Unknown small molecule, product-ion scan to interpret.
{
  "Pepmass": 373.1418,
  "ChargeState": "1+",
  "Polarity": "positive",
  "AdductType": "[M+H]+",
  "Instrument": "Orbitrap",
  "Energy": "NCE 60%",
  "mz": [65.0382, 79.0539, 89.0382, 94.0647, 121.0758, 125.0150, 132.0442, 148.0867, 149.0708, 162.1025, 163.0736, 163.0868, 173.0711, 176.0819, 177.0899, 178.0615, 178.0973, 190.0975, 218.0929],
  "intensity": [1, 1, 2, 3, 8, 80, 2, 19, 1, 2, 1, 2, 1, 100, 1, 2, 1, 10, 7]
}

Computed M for [M+H]+: 373.1418 - 1.0073 = 372.1345
formula_candidates=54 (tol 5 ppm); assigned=C19H21ClN4O2; error=-2.1 ppm; rdbe=11
Fragment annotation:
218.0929 C11H12N3O2+, loss of C8H10ClN
190.0975 C10H12N3O+, loss of C9H10ClNO
176.0819 C9H10N3O+, loss of C10H12ClNO
148.0867 C8H10N3+, loss of C11H12ClNO2
125.0150 C7H6Cl+, loss of C12H16N4O2; chlorobenzyl
Suggested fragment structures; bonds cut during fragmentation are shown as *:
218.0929 *C(=O)CCc1c(C)nc2cc(=O)[nH]n2c1C
190.0975 *CCc1c(C)nc2cc(=O)[nH]n2c1C
176.0819 *Cc1c(C)nc2cc(=O)[nH]n2c1C
125.0150 *Cc1ccc(Cl)cc1
Candidate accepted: Cc1nc2cc(=O)[nH]n2c(C)c1CCC(=O)N(C)Cc1ccc(Cl)cc1, C19H21ClN4O2.
